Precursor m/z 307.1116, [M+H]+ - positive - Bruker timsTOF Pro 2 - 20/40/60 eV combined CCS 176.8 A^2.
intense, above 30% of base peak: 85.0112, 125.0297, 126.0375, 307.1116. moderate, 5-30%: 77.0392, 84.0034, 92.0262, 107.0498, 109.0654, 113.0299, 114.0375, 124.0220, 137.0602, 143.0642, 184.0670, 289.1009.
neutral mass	306.1038
formula	C15H18N2O3S
smiles	COc1ccc(OCC(=O)NCCc2csc(C)n2)cc1
